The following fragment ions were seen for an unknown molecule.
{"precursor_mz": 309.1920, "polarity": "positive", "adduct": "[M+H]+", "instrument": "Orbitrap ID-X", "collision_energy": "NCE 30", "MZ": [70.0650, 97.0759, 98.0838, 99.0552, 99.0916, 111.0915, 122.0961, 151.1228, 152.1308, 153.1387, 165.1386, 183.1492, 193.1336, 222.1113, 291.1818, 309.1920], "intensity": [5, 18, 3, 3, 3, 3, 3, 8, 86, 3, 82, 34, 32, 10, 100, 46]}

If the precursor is [M+H]+, then M = 309.1920 - 1.0073 = 308.1847 Da.
With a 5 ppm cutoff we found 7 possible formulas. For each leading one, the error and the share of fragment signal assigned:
C13H26F2N4S +0.3 ppm, 55%
C15H24N4O3 -0.4 ppm, 100%
C10H25ClN8O +2.4 ppm, 51%
C9H25N8O2P +3.0 ppm, 66%
The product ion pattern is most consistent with C15H24N4O3 (mass error -0.4 ppm, RDBE 6).
Annotated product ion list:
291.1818 C15H23N4O2+, loss of water (H2O)
193.1336 C11H17N2O+, loss of C4H8N2O2
183.1492 C10H19N2O+, loss of C5H6N2O2
165.1386 C10H17N2+, loss of C5H8N2O3
152.1308 C9H16N2+, loss of C6H9N2O3
151.1228 C9H15N2+, loss of C6H10N2O3
99.0916 C5H11N2+, loss of C10H14N2O3
97.0759 C5H9N2+, loss of C10H16N2O3
70.0650 C4H8N+, loss of C11H17N3O3
Fragment-to-structure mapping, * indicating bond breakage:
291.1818 *C(CN1CCN(CC(=O)Nc2cc(C)on2)CC1)C1CC1
193.1336 *C(=O)CN1CCN(CC(*)C2CC2)CC1
183.1492 *CN1CCN(CC(O)C2CC2)CC1
165.1386 *CN1CCN(CC(*)C2CC2)CC1
Spectrum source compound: Cc1cc(NC(=O)CN2CCN(CC(O)C3CC3)CC2)no1, C15H24N4O3.
